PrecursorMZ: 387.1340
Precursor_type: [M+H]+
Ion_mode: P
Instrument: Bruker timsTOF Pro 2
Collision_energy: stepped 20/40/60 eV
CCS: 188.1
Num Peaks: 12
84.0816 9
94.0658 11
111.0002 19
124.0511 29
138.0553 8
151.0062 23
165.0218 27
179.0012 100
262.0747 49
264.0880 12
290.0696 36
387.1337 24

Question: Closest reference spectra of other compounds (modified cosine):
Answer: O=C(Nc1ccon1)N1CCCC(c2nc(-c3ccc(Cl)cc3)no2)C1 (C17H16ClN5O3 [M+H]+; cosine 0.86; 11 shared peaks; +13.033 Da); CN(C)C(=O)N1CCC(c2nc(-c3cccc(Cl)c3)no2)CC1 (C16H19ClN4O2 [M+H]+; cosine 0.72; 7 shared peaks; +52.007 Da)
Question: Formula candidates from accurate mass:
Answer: C18H19ClN6O2 (+2.4 ppm), C10H20ClF5N6O2 (+2.8 ppm), C24H16F2N2O (+9.5 ppm); 140 CHNOPSFCl formulas within 10 ppm
Question: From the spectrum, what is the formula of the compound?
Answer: C18H19ClN6O2
Question: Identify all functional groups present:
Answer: urea; benzene ring; piperidine; pyrazole; aryl chloride
Question: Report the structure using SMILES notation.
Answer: Cn1cc(NC(=O)N2CCCC(c3nc(-c4ccc(Cl)cc4)no3)C2)cn1
